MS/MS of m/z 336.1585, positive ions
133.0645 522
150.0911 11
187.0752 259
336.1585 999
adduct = [M+H]+
formula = C21H21NO3
fragments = 187.0752 C12H11O2+; 133.0645 C9H9O+
groups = amide, ketone, benzene ring, pyrrolidine
smiles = Cc1ccc(C)c(C(=O)N2CCC3(CC(=O)c4ccccc4O3)C2)c1
instrument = Orbitrap ID-X
collision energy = 20% (normalized)
